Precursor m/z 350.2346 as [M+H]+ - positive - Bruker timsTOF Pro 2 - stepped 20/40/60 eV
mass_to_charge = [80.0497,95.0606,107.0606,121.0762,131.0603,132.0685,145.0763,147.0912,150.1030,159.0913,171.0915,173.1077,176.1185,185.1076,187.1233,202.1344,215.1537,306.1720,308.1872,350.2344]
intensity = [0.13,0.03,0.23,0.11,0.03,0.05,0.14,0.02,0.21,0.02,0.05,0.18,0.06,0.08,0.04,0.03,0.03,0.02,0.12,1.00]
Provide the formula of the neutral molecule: C21H27N5. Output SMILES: CC(C)n1c(C2CCCN(Cc3ccnc(N)c3)C2)nc2ccccc21. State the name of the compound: 4-({3-[1-(propan-2-yl)-1H-1,3-benzodiazol-2-yl]piperidin-1-yl}methyl)pyridin-2-amine.
